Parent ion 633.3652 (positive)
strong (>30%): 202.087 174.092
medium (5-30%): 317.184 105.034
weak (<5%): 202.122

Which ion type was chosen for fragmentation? [2M+H]+
Determine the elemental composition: C18H24N2O3
State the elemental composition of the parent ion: C36H49N4O6+
Identify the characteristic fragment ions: 105.034 = benzoyl
functional_groups: amide, alcohol, benzene ring, piperidine, pyrrolidine
Inferred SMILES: O=C(C1CCCN1C(=O)c1ccccc1)N1CCC(CO)CC1
Any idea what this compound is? [1-(1-benzoylpyrrolidine-2-carbonyl)piperidin-4-yl]methanol
Which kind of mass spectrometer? Bruker timsTOF Pro 2
CE: 40 eV
Collision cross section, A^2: 234.7
